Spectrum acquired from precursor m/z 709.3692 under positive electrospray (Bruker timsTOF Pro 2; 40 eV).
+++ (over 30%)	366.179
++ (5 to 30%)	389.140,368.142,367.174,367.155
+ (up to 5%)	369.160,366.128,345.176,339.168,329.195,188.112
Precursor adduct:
[2M+Na]+
Which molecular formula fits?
C19H25N3O3
What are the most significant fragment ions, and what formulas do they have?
366.179 C19H25N3NaO3+
Calc. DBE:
9
Identify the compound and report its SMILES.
Cc1cc(C(=O)N2CCN(C(=O)c3cccn3C(C)C)CC2)c(C)o1
